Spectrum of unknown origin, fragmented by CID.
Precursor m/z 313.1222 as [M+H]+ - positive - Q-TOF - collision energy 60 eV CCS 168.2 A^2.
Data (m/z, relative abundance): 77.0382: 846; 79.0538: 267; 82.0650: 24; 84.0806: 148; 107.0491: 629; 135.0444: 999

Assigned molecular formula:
C14H20N2O4S
Translate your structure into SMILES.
Cc1ccc(C(=O)NCC2CCN(S(C)(=O)=O)C2)c(O)c1
Record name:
2-hydroxy-N-[(1-methanesulfonylpyrrolidin-3-yl)methyl]-4-methylbenzamide
